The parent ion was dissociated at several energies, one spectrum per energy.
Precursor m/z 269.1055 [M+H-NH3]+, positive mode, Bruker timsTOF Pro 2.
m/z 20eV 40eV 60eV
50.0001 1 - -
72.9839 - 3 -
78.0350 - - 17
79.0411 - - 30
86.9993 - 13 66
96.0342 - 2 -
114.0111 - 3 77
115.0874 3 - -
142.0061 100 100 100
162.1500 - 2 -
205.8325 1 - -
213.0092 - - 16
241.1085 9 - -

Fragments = 142.0061 C6H5ClNO+, 114.0111 C5H5ClN+, 79.0411 C5H5N+, 78.0350 C5H4N+
Formula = C13H20ClN3O2
Smiles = CCC(NC(=O)c1cc(Cl)cn1C)(C(N)=O)C(C)C
